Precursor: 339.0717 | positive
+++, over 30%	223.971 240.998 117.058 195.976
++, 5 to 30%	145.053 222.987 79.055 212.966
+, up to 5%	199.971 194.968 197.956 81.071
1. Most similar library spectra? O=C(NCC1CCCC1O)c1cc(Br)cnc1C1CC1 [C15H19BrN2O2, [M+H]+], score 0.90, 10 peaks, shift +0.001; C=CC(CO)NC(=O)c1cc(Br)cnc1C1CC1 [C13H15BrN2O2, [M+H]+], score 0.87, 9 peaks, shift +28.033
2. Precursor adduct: [M+H]+
3. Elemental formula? C15H19BrN2O2
4. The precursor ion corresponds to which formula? C15H20BrN2O2+
5. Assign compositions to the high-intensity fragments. 240.998 C9H10BrN2O+; 223.971 C9H7BrNO+; 195.976 C8H7BrN+; 145.053 C9H7NO+; 117.058 C8H7N+
6. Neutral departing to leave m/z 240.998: C6H10O
7. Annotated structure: C1(C(CO)NC(=O)c2cc(Br)cnc2C2CC2)CCC1
8. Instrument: Bruker timsTOF Pro 2
9. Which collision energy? 40 eV
